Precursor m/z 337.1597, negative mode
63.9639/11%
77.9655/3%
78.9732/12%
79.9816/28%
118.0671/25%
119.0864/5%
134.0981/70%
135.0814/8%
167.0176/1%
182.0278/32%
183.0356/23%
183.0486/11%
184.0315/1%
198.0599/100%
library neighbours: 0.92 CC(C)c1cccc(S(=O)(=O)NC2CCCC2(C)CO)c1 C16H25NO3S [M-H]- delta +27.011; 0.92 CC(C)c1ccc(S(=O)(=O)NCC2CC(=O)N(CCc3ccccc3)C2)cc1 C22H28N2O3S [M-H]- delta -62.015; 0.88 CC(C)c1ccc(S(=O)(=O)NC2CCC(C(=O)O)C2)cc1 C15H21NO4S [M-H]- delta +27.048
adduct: [M-H]-
formula: C17H26N2O3S
fragments: 198.0599 C9H12NO2S-; 183.0486 C9H11O2S-; 183.0356 C8H9NO2S-; 182.0278 C8H8NO2S-; 119.0864 C9H11-; 79.9816 H2NO2S-; 78.9732 HNO2S-; 63.9639 O2S-
rdbe: 6
smiles: CCNC(=O)C1(NS(=O)(=O)c2ccc(C(C)C)cc2)CCCC1
name: N-ethyl-1-[4-(propan-2-yl)benzenesulfonamido]cyclopentane-1-carboxamide
instrument: Bruker timsTOF Pro 2
collision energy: 60 eV
ccs: 185.3
